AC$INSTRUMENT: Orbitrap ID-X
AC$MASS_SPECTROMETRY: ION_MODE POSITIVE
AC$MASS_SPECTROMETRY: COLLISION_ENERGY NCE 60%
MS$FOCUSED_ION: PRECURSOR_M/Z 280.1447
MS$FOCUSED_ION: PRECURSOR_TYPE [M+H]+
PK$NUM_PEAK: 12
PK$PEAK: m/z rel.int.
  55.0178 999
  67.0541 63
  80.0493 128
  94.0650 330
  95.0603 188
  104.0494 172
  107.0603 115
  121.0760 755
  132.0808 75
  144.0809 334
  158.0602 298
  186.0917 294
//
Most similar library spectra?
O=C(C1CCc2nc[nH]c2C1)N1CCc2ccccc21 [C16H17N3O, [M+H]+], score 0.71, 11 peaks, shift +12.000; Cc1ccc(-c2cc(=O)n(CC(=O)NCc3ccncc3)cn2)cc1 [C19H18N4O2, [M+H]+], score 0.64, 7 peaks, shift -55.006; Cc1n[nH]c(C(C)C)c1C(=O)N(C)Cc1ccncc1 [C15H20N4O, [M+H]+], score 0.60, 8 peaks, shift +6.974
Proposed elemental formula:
C17H17N3O
What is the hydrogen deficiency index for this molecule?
11
Give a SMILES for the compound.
Cn1cc(C(=O)C2CCc3nc[nH]c3C2)c2ccccc21
Name:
Ramosetron
